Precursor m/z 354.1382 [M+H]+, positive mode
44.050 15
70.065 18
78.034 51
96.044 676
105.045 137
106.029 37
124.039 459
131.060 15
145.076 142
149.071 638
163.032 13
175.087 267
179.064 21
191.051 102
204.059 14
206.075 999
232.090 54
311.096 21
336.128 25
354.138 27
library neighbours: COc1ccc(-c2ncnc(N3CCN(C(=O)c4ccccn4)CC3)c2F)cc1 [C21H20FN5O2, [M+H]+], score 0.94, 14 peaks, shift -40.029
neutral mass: 353.1310
formula: C18H19N5OS
groups: amide, pyridine, piperazine, thiophene, pyrimidine
smiles: CCc1cc2c(N3CCN(C(=O)c4ccccn4)CC3)ncnc2s1
instrument: Orbitrap ID-X
collision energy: NCE 45
